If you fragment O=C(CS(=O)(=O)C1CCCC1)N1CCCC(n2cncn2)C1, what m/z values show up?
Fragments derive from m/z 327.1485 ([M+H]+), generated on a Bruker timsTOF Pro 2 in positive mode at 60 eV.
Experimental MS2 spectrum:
• (65.039; 2)
• (67.055; 12)
• (68.050; 18)
• (69.070; 3)
• (70.040; 3)
• (72.045; 16)
• (82.065; 33)
• (83.073; 36)
• (84.081; 100)
• (110.061; 14)
• (125.084; 9)
• (126.092; 17)
